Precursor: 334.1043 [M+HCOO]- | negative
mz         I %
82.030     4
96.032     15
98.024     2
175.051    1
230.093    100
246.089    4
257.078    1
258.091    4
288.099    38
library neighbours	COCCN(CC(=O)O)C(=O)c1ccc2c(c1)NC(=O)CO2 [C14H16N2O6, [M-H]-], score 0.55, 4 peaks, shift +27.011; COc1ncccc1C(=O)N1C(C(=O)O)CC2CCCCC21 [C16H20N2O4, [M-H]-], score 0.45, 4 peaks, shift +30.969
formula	C14H15N3O4
fragments	288.099 C14H14N3O4-, 258.091 C13H12N3O3-, 246.089 C12H12N3O3-, 230.093 C12H12N3O2-, 82.030 C4H4NO-
groups	amide; benzene ring
smiles	Cc1cc(OCC(=O)NCc2cccc(C(N)=O)c2)no1
name	3-({2-[(5-methyl-1,2-oxazol-3-yl)oxy]acetamido}methyl)benzamide
instrument	Bruker timsTOF Pro 2
collision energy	20 eV
ccs	170.5
